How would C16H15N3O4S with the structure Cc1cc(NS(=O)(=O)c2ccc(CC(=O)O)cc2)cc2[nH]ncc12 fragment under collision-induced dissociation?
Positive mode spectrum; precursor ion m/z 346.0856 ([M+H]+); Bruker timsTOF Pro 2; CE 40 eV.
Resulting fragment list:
| Product m/z | Abund |
| ---: | ---: |
| 147.080 | 1000 |
| 146.072 | 261 |
| 236.119 | 167 |
| 120.068 | 159 |
| 119.061 | 153 |
